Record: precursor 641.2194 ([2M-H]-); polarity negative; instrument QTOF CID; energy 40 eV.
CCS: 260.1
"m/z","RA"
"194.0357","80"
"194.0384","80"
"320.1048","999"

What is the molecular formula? C17H20ClNO3. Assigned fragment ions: 320.1048 C17H19ClNO3-, 194.0384 C10H9ClNO-. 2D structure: O=C(O)C1CCC(NC(=O)C2CC2c2ccccc2Cl)CC1. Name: 4-[2-(2-chlorophenyl)cyclopropaneamido]cyclohexane-1-carboxylic acid.
